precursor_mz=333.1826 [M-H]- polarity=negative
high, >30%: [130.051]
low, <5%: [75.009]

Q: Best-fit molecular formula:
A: C18H26N2O4
Q: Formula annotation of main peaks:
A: 130.051 C5H8NO3-
Q: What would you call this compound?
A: 4-({[4-(2-methylbutan-2-yl)phenyl]methyl}carbamoyl)morpholine-2-carboxylic acid
Q: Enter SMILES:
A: CCC(C)(C)c1ccc(CNC(=O)N2CCOC(C(=O)O)C2)cc1
Q: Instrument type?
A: Bruker timsTOF Pro 2
Q: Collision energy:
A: 60 eV
Q: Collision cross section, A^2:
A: 189.1
